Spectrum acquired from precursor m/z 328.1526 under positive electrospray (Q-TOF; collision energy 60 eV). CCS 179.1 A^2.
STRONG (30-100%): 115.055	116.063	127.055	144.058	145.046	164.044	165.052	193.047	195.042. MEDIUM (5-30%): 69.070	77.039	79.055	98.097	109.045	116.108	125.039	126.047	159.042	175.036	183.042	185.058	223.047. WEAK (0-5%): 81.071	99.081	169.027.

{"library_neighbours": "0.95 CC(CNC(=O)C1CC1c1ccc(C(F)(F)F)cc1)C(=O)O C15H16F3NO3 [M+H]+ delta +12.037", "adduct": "[M+H]+", "candidate_formulas": "C13H26ClNO6 (+1.4 ppm), C17H20F3NO2 (+2.2 ppm), C15H17N7O2 (+2.9 ppm), C11H22FN3O7 (+3.5 ppm), C15H25N3OS2 (+4.3 ppm); 43 CHNOPSFCl formulas within 10 ppm", "formula": "C17H20F3NO2", "fragments": "195.042 C11H6F3+, 185.058 C10H8F3+, 183.042 C10H6F3+, 165.052 C10H7F2+, 164.044 C10H6F2+, 159.042 C8H6F3+, 116.063 C9H8+, 109.045 C7H6F+", "name": "2-(1-{2-[4-(trifluoromethyl)phenyl]cyclopropanecarbonyl}pyrrolidin-3-yl)ethan-1-ol", "smiles": "O=C(C1CC1c1ccc(C(F)(F)F)cc1)N1CCC(CCO)C1"}
